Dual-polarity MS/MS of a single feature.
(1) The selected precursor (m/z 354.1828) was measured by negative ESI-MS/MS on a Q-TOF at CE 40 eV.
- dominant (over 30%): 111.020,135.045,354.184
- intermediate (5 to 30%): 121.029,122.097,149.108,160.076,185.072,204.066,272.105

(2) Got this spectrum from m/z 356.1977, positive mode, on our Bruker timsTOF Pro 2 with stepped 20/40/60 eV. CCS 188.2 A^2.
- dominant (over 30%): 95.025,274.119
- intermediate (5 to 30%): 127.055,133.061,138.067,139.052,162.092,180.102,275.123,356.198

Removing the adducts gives 355.1901 from 354.1828 as [M-H]-; 355.1904 from 356.1977 as [M+H]+.
Q: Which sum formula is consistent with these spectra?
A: C20H25N3O3
Q: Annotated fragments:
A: from the [M+H]+ precursor, 274.119 C14H16N3O3+, 180.102 C10H14NO2+, 162.092 C10H12NO+, 138.067 C6H8N3O+, 95.025 C4H3N2O+
Q: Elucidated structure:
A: O=C(c1ccn(C2CCCCC2)n1)N1CCOC(c2cccc(O)c2)C1
